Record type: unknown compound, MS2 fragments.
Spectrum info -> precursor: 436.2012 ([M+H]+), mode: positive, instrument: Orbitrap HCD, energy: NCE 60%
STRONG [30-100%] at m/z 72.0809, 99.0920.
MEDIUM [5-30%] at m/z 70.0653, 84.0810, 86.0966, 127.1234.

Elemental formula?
C20H29N5O4S
Library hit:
1-({2-METHYL-5-[4-(PYRROLIDINE-1-CARBONYL)-1H-PYRAZOL-5-YL]FURAN-3-YL}SULFONYL)-4-PROPYLPIPERAZINE
Output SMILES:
CCCN1CCN(S(=O)(=O)c2cc(-c3[nH]ncc3C(=O)N3CCCC3)oc2C)CC1
